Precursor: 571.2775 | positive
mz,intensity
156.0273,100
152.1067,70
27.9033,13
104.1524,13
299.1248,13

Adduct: [2M+Na]+
Formula: C14H18N4O2
Precursor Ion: C28H36N8NaO4+
Smiles: Cc1cnn(C2C(O)CC2NC(=O)c2[nH]ccc2C)c1
Name: N-[(1S,2R,3R)-3-hydroxy-2-(4-methyl-1H-pyrazol-1-yl)cyclobutyl]-3-methyl-1H-pyrrole-2-carboxamide
Instrument: Bruker timsTOF Pro 2
Collision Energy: 60 eV
Ccs: 236.1
